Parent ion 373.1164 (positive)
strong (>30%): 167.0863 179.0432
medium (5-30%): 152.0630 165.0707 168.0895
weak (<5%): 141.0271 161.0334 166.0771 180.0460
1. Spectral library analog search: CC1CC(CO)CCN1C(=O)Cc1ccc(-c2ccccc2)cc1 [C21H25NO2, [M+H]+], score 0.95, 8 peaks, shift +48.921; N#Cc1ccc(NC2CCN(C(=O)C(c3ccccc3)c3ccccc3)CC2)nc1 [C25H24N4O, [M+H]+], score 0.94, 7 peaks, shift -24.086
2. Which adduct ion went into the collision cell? [M+H]+
3. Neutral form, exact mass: 372.1086
4. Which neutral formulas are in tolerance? C11H17F4N6O2P (+1.2 ppm), C20H15F3N2O2 (+1.5 ppm), C13H20F4N4S2 (+6.9 ppm); 134 CHNOPSFCl formulas within 10 ppm
5. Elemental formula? C20H15F3N2O2
6. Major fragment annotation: 179.0432 C6H6F3N2O+
7. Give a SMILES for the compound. O=C(Nc1cc(C(F)(F)F)c[nH]c1=O)C(c1ccccc1)c1ccccc1
8. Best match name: N-[2-oxo-5-(trifluoromethyl)-1,2-dihydropyridin-3-yl]-2,2-diphenylacetamide
9. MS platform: Bruker timsTOF Pro 2
10. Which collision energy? 40 eV
11. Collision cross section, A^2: 185.2
